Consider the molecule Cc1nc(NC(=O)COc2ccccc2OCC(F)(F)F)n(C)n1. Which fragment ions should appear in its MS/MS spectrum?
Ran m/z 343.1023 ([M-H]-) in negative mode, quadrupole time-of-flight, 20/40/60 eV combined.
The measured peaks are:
75.023:3[C6H3-] 95.030:4 103.018:8[C7H3O-] 108.021:64 108.990:5 112.052:5 123.025:3 131.014:5 150.036:2 151.020:42[C8H4FO2-] 171.026:11[C8H5F2O2-] 191.032:100[C8H6F3O2-] 215.093:12[C11H11N4O-] 243.089:3[C12H11N4O2-] 245.084:4 285.097:16[C12H12F3N4O-] 323.096:8[C14H13F2N4O3-] 343.103:100[C14H14F3N4O3-]
